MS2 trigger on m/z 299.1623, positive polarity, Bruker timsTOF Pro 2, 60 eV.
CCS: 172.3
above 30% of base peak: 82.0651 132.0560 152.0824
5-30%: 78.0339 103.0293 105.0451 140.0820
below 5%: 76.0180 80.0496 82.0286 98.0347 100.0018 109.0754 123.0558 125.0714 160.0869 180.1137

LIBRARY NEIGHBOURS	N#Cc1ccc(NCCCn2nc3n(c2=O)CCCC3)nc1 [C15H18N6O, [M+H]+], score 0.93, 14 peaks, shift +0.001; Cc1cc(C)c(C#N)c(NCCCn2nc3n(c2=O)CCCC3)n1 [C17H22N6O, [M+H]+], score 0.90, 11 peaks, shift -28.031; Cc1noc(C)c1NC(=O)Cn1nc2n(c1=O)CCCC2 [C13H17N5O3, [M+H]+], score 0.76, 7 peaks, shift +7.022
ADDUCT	[M+H]+
CANDIDATE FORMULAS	C12H27FN2OS2 (+0.5 ppm), C12H27O6P (+1.7 ppm), C15H18N6O (+2.7 ppm); 29 CHNOPSFCl formulas within 10 ppm
FORMULA	C15H18N6O
GROUPS	nitrile; pyridine
SMILES	N#Cc1cccnc1NCCCn1nc2n(c1=O)CCCC2
